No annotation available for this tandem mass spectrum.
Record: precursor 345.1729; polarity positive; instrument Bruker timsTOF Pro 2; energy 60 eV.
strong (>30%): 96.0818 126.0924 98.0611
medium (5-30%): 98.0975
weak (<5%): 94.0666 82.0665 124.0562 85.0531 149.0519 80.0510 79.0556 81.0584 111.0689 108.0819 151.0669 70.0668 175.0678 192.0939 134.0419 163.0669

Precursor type [M+H]+; M(neutral) = 345.1729 - 1.0073 = 344.1656 Da.
Formula: C18H21FN4O2, +2.2 ppm, RDBE 10 (one of 54 candidates at 10 ppm).
Breaking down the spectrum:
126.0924 C7H12NO+, loss of C11H10FN3O
98.0975 C6H12N+, loss of C12H10FN3O2
98.0611 C5H8NO+, loss of C13H14FN3O
96.0818 C6H10N+, loss of C12H12FN3O2
Fragment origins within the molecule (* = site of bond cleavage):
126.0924 *CN1CCOCC12CC2
ID: Cc1cc(NC(=O)CN2CCOCC23CC3)n(-c2ccc(F)cc2)n1  FORMULA: C18H21FN4O2
